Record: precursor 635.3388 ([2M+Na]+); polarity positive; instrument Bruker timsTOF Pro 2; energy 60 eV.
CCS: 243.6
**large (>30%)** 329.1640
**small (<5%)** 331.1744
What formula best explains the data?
C17H23FN2O2
